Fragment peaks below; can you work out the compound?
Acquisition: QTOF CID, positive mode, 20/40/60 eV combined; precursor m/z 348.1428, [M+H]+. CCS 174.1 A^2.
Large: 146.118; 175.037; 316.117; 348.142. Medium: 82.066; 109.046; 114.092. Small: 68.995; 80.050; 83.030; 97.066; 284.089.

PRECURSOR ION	C16H21F3NO4+
FRAGMENTS	316.117 C15H17F3NO3+, 175.037 C8H6F3O+, 146.118 C7H16NO2+
FORMULA	C16H20F3NO4
SMILES	COCC1CC(OC)CN1C(=O)Cc1ccc(OC(F)(F)F)cc1
